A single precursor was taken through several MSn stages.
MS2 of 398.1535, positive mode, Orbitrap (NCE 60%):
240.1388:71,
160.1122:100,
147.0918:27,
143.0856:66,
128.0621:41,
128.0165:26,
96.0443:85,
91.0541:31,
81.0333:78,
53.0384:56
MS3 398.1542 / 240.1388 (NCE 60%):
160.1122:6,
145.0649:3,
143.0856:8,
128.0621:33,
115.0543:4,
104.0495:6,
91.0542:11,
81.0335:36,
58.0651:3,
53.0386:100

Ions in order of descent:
C21H24N3O3S+, minus C5H6N2O2S gives C16H18NO+
Adduct	[M+H]+
Formula	C21H23N3O3S
Smiles	CC(C)c1oc(C2CCCN2S(=O)(=O)c2ccccn2)nc1-c1ccccc1
